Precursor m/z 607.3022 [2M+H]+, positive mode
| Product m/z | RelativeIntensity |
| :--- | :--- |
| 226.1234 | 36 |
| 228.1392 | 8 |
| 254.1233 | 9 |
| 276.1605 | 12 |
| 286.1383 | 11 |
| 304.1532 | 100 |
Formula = C17H21NO4
Smiles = COCC1(C(=O)O)CCCN(C(=O)C2Cc3ccccc32)C1
Instrument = Bruker timsTOF Pro 2
Collision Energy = 40 eV
Ccs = 227.5
